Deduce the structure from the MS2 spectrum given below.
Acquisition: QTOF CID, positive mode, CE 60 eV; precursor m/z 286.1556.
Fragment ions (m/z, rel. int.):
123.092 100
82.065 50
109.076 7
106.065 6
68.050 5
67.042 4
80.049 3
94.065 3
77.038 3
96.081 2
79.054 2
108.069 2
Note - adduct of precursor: [M+H]+. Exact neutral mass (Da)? 285.1477. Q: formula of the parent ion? C16H20N3O2+. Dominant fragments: 123.092 C7H11N2+; 109.076 C6H9N2+; 106.065 C7H8N+; 68.050 C4H6N+; 67.042 C4H5N+. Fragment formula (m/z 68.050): C4H6N+. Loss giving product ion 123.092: C9H9NO2. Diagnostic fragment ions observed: 77.038 = phenyl. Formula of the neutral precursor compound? C16H19N3O2. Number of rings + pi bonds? 9. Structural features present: amide, benzene ring, pyrazole. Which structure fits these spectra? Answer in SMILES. Cc1nn(C)c(C)c1CC(=O)N1CCOc2ccccc21. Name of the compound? 1-(3,4-dihydro-2H-1,4-benzoxazin-4-yl)-2-(1,3,5-trimethyl-1H-pyrazol-4-yl)ethan-1-one.
